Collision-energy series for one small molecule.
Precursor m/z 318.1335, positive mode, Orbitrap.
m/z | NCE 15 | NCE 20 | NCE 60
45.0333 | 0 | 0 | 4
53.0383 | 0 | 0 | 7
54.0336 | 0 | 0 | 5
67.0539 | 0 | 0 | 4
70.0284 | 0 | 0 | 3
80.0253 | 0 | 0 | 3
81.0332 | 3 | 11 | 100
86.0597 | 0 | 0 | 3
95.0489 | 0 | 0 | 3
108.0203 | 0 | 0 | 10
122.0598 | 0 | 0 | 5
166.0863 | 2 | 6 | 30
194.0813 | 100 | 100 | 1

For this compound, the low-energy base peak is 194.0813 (C10H12NO3+) and the high-energy base peak is 81.0332 (C5H5O+).
1. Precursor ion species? [M+H]+
2. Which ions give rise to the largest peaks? 194.0813 C10H12NO3+, 166.0863 C9H12NO2+, 108.0203 C6H4O2+, 81.0332 C5H5O+
3. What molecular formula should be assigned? C17H19NO5
4. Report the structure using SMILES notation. COc1ccccc1OCc1ccc(C(=O)N2CCOCC2)o1
5. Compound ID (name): 4-{5-[(2-methoxyphenoxy)methyl]-2-furoyl}morpholine
